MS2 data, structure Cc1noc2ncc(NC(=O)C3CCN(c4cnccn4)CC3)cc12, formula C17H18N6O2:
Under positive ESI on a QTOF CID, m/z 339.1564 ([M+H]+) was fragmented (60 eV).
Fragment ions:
#1 79.030/32 = C4H3N2+
#2 81.045/21 = C4H5N2+
#3 82.066/10 = C5H8N+
#4 107.061/17 = C6H7N2+
#5 108.056/100 = C5H6N3+
#6 120.057/15 = C6H6N3+
#7 121.040/12 = C6H5N2O+
#8 134.072/46 = C7H8N3+
#9 145.077/9 = C9H9N2+
#10 148.051/12 = C7H6N3O+
#11 160.088/16 = C9H10N3+
#12 162.104/10 = C9H12N3+
CCS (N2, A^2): 185.9
